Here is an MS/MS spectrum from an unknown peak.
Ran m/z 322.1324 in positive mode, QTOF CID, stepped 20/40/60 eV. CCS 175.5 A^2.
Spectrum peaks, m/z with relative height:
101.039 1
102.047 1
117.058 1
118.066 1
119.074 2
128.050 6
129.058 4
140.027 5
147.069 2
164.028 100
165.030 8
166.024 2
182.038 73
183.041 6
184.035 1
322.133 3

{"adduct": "[M+H]+", "neutral_mass": "321.1244", "precursor_ion": "C16H21ClN3O2+", "fragments": "182.038 C9H9ClNO+, 164.028 C9H7ClN+, 140.027 C7H7ClN+, 129.058 C9H7N+, 128.050 C9H6N+", "formula": "C16H20ClN3O2", "rdbe": "8", "groups": "amide; lactam; aniline nitrogen; benzene ring; piperazine; aryl chloride", "smiles": "CCNc1ccc(Cl)cc1C(=O)N1CCN(C2CC2)C(=O)C1", "name": "4-[5-chloro-2-(ethylamino)benzoyl]-1-cyclopropylpiperazin-2-one"}
